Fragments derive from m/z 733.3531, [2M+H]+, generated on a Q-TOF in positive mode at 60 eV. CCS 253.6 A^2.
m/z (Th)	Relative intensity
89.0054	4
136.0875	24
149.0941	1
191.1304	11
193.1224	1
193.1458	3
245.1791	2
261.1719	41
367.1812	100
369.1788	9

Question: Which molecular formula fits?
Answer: C17H26N4O3S
Question: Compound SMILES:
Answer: CC(C)(C(=O)N1CCC(c2nncn2C2CC2)CC1)S(=O)(=O)C1CC1
